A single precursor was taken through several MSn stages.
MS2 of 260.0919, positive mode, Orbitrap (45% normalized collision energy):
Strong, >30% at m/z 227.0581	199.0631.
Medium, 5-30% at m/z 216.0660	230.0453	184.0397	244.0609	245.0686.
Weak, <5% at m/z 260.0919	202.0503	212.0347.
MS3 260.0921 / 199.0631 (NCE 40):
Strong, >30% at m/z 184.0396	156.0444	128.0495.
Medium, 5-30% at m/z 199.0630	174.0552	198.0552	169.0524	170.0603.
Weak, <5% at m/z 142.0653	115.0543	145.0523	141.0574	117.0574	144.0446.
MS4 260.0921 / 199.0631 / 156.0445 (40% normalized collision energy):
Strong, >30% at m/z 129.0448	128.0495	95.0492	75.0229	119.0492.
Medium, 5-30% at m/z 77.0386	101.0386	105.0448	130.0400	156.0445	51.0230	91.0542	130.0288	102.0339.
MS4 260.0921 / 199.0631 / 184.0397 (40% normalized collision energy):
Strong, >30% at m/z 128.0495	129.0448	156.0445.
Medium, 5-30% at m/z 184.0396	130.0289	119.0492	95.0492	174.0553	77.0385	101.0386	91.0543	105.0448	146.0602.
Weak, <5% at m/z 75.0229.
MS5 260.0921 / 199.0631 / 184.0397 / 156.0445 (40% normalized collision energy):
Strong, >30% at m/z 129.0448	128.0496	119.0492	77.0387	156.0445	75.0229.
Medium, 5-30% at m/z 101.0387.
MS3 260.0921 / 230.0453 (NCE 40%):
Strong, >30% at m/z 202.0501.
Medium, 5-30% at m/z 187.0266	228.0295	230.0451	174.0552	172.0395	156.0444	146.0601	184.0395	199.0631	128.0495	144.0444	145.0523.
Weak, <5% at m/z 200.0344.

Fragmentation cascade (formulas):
C14H14NO4+, minus C2H5O2 gives C12H9NO2+, minus C2H3O gives C10H6NO+
C14H14NO4+, minus C2H5O2 gives C12H9NO2+, minus CH3 gives C11H6NO2+, minus CO gives C10H6NO+
C14H14NO4+, minus C2H6 gives C12H8NO4+
1. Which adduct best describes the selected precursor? [M+H]+
2. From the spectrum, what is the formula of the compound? C14H13NO4
3. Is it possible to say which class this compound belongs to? Organoheterocyclic compounds > Quinolines and derivatives > Furanoquinolines
4. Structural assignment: COc1ccc2c(OC)c3ccoc3nc2c1OC
5. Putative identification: Skimmianine
